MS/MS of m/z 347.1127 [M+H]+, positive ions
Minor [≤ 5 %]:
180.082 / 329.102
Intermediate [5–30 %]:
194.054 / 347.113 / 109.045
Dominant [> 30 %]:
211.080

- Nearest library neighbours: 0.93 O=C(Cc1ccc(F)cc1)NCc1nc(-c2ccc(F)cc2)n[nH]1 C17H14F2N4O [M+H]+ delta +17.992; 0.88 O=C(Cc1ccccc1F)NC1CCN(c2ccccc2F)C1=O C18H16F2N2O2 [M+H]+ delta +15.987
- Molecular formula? C14H14F4N4O2
- Major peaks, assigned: 329.102 C14H13F4N4O+; 211.080 C6H10F3N4O+; 194.054 C6H7F3N3O+; 180.082 C10H11FNO+; 109.045 C7H6F+
- What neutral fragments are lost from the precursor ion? H2O (water) to 329.102
- What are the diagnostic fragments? 109.045 = fluorobenzyl
- Inferred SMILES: O=C(Cc1ccc(F)cc1)NCCn1nc(C(F)(F)F)n(C)c1=O
- Instrument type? Orbitrap ID-X
- CE: NCE 20
